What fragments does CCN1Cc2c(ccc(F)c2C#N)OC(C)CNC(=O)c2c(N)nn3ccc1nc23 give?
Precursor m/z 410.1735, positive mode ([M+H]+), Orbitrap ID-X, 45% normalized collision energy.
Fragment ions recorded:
58.0651	2
112.0870	3
149.0822	4
150.0351	2
176.0933	4
177.1011	7
178.1089	4
204.0882	100
206.1038	13
217.0774	3
222.0989	27
261.1461	5
353.1155	20
371.1261	10
410.1733	9
